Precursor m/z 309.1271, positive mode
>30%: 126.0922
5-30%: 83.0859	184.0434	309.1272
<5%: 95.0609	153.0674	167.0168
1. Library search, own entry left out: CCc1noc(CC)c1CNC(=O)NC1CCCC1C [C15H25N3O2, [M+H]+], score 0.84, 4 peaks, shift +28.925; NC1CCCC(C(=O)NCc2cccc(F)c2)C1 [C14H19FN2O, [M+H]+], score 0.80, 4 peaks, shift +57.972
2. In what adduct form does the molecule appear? [M+H]+
3. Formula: C15H20N2O3S
4. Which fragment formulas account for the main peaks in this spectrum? 184.0434 C8H10NO2S+; 126.0922 C7H12NO+; 83.0859 C6H11+
5. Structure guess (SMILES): c1cccc2c1C(NC1CCC(C(N)=O)CC1)CS2(=O)=O
6. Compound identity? 4-[(1,1-dioxo-2,3-dihydro-1lambda6-benzothiophen-3-yl)amino]cyclohexane-1-carboxamide
7. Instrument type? Bruker timsTOF Pro 2
8. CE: 20 eV
9. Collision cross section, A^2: 172.4
